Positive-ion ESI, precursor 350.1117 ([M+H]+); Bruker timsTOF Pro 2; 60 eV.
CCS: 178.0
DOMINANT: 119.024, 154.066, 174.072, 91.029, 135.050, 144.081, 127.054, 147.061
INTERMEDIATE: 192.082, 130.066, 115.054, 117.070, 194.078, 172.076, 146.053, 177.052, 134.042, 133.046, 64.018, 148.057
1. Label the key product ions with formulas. 144.081 C10H10N+; 119.024 C6H3N2O+; 91.029 C5H3N2+
2. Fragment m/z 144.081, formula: C10H10N+
3. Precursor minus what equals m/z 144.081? C7H5F3N2O2
4. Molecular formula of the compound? C17H14F3N3O2
5. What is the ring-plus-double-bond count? 11
6. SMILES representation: N#Cc1c[nH]c(C(=O)N2CC(O)CC2c2ccccc2C(F)(F)F)c1
7. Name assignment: 5-{4-hydroxy-2-[2-(trifluoromethyl)phenyl]pyrrolidine-1-carbonyl}-1H-pyrrole-3-carbonitrile
